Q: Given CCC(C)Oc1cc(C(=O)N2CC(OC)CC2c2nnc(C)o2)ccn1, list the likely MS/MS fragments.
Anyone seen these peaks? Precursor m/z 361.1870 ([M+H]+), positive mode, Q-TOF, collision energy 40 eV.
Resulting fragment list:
{"Mz": [94.0290, 122.0242, 161.0714, 162.0555, 171.0557, 189.0665, 221.0924],
 "int": [112, 696, 43, 23, 43, 999, 161]}
